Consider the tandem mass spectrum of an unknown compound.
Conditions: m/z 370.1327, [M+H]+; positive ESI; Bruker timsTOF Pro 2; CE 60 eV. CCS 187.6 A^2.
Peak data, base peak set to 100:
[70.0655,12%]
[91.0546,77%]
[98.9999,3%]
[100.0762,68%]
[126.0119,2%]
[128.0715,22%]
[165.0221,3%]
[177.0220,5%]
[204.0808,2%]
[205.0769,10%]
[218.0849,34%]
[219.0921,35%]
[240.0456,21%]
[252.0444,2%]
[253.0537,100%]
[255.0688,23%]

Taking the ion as [M+H]+, the neutral mass is 370.1327 - 1.0073 = 369.1254 Da.
Elemental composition C20H20ClN3O2 (+2.8 ppm, RDBE 12), picked from 90 formulas within 10 ppm.
Reading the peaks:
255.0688 C15H12ClN2+, loss of C5H9NO2
253.0537 C15H10ClN2+, loss of C5H11NO2
219.0921 C15H11N2+, loss of C5H10ClNO2
205.0769 C14H9N2+, loss of C6H12ClNO2
177.0220 C9H6ClN2+, loss of C11H15NO2
128.0715 C6H10NO2+, loss of C14H11ClN2
100.0762 C5H10NO+, loss of C15H11ClN2O
91.0546 C7H7+, loss of C13H14ClN3O2; benzyl/tropylium
70.0655 C4H8N+, loss of C16H13ClN2O2; pyrrolinium (proline/pyrrolidine immonium)
Which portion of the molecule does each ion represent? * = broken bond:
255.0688 *Cc1nc2cc(Cl)ccc2n1Cc1ccccc1
253.0537 *Cc1nc2cc(Cl)ccc2n1Cc1ccccc1
219.0921 *Cc1nc2cc(*)ccc2n1Cc1ccccc1
205.0769 *c1ccc2c(c1)nc(*)n2Cc1ccccc1
The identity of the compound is O=C(O)C1CCCN1Cc1nc2cc(Cl)ccc2n1Cc1ccccc1, formula C20H20ClN3O2.
